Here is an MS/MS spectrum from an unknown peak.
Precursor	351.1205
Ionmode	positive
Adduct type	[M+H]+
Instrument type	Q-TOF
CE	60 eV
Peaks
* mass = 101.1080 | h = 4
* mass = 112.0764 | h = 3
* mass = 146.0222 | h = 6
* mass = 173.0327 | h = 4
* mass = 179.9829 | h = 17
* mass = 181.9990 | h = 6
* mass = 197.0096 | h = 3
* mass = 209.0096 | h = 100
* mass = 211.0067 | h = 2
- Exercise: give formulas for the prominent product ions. 209.0096 C7H5ClF3N2+; 197.0096 C6H5ClF3N2+; 181.9990 C6H4ClF3N+; 179.9829 C6H2ClF3N+; 173.0327 C7H4F3N2+; 146.0222 C6H3F3N+; 101.1080 C5H13N2+
- What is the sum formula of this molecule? C14H18ClF3N4O
- double_bond_equivalents: 6
- Structure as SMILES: c1(NCCC(=O)N2CCCNCC2)ncc(C(F)(F)F)cc1Cl
- What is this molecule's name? 3-{[3-chloro-5-(trifluoromethyl)pyridin-2-yl]amino}-1-(1,4-diazepan-1-yl)propan-1-one
